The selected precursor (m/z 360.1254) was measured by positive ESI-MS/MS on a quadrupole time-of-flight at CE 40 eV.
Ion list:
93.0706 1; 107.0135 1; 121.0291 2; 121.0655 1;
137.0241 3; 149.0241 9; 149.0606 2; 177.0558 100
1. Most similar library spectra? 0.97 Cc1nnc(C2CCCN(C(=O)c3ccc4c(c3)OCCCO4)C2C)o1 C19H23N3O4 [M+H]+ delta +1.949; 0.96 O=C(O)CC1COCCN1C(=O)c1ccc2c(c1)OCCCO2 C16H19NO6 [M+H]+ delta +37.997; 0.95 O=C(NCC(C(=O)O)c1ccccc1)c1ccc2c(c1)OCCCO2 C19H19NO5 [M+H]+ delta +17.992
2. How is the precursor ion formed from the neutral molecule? [M+H]+
3. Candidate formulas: C12H15F6N5O (+0.1 ppm), C19H18FNO5 (+3.4 ppm), C13H19FN5O4P (+6.3 ppm); 85 CHNOPSFCl formulas within 10 ppm
4. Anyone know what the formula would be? C19H18FNO5
5. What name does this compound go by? 3-[(3,4-dihydro-2H-1,5-benzodioxepin-7-yl)formamido]-2-(4-fluorophenyl)propanoic acid
6. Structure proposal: O=C(NCC(C(=O)O)c1ccc(F)cc1)c1ccc2c(c1)OCCCO2
